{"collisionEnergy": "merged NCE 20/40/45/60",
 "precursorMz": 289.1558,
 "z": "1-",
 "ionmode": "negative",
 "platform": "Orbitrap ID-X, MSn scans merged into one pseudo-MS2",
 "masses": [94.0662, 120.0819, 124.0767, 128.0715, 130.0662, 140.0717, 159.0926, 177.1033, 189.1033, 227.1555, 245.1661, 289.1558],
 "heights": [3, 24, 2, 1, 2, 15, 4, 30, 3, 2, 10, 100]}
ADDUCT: [M-H]-
FORMULA: C16H22N2O3
FRAGMENTS: 245.1661 C15H21N2O-; 177.1033 C10H13N2O-; 159.0926 C10H11N2-; 140.0717 C7H10NO2-; 120.0819 C8H10N-
NAME: 1-{[(2,4-dimethylphenyl)carbamoyl]methyl}piperidine-4-carboxylic acid
SMILES: Cc1ccc(NC(=O)CN2CCC(C(=O)O)CC2)c(C)c1
